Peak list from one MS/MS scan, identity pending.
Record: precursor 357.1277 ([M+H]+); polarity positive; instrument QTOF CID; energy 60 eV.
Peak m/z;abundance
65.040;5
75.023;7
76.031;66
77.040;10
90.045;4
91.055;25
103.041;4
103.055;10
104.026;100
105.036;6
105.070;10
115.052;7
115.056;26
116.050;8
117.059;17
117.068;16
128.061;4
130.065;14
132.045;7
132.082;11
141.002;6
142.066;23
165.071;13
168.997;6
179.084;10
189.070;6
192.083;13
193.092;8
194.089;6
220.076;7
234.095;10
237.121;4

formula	C19H20N2O3S
rdbe	11
groups	amide; sulfonamide; benzene ring
smiles	O=C(c1cccc(S(=O)(=O)NC2CC2)c1)N1CCc2ccccc2C1
name	N-cyclopropyl-3-(1,2,3,4-tetrahydroisoquinoline-2-carbonyl)benzene-1-sulfonamide
